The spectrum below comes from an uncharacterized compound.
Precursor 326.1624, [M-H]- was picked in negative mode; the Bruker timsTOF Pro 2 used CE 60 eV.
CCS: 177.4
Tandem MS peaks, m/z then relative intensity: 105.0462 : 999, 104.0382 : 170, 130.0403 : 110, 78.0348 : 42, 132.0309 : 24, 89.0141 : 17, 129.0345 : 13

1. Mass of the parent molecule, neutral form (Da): 327.1695
2. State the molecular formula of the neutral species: C17H21N5O2
3. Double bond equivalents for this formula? 10
4. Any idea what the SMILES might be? CCn1ccnc1C1OCCC1CNC(=O)c1cc(C#N)[nH]c1C
5. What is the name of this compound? 5-cyano-N-{[(2R,3S)-2-(1-ethyl-1H-imidazol-2-yl)oxolan-3-yl]methyl}-2-methyl-1H-pyrrole-3-carboxamide
